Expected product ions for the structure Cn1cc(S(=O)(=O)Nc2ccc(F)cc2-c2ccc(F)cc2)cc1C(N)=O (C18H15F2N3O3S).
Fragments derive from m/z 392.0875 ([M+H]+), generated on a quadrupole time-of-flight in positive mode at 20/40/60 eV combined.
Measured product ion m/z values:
78.034:8[C5H4N+] 123.056:2 139.051:44 185.064:5 187.018:62 203.054:3 204.062:31[C12H8F2N+] 205.070:100
